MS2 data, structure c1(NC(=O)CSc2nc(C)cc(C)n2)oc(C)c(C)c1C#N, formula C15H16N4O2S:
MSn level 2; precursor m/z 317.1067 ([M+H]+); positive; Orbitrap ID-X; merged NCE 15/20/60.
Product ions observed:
mz,intensity
94.0647,37
95.0726,7
136.0213,3
153.0478,57
178.0431,2
181.0429,36
244.0540,3
256.0538,4
272.0856,7
300.0801,100
317.1053,8
